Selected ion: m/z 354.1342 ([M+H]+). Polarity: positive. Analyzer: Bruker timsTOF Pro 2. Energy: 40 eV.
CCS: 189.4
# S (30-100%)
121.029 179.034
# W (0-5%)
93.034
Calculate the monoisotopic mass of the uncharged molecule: 353.1263
Which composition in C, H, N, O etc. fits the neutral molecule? C20H19NO5
Compute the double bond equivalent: 12
Contained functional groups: carboxylic acid, amide, benzene ring, pyrrolidine
Please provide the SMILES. C(=O)(O)COc1ccc(C(=O)N2CCC3(C2)OCc2ccccc23)cc1
What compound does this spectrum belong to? 2-[4-({3H-spiro[2-benzofuran-1,3'-pyrrolidin]-1'-yl}carbonyl)phenoxy]acetic acid
